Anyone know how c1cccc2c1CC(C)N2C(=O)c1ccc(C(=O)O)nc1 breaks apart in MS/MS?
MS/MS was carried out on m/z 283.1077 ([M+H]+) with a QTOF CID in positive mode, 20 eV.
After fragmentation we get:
m/z	intensité	attribution
134.0249	23	C7H4NO2+
160.0754	189	C10H10NO+
161.0715	38	C9H9N2O+
237.0954	133
237.1023	999	C15H13N2O+
255.1084	38
265.0969	434	C16H13N2O2+
283.1061	385	C16H15N2O3+
CCS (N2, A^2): 167.8
